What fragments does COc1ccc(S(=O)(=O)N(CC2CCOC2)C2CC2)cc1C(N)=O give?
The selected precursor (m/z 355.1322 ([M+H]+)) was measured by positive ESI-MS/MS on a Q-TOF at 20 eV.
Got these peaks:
| 质荷比 | 相对强度 |
| ----- | ----- |
| 338.107 | 100 |
| 285.091 | 81 |
| 214.018 | 60 |
| 355.132 | 15 |
| 83.049 | 8 |
| 340.105 | 8 |
| 198.023 | 7 |
| 287.087 | 7 |
| 268.064 | 7 |
| 140.107 | 5 |
| 150.056 | 5 |
| 216.015 | 4 |
| 215.001 | 4 |
| 70.066 | 4 |
| 141.114 | 3 |
